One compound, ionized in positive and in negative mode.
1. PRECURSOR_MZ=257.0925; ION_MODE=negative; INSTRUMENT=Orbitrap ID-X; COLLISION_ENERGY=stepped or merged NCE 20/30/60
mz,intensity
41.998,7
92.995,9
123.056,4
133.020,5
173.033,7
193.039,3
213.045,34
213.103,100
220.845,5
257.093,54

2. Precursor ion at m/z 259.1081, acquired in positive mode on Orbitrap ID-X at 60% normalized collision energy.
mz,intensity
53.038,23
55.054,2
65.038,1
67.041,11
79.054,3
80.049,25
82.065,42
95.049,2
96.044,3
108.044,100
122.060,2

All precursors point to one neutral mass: 258.0998 from 257.0925 as [M-H]-, 258.1008 from 259.1081 as [M+H]+.
Molecular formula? C14H14N2O3
Main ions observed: from the [M+H]+ precursor, 108.044 C6H6NO+, 82.065 C5H8N+, 80.049 C5H6N+, 79.054 C6H7+, 67.041 C4H5N+
What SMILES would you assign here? Cc1cc(NC(=O)c2cccn2C)ccc1C(=O)O
Known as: 2-methyl-4-(1-methyl-1H-pyrrole-2-amido)benzoic acid
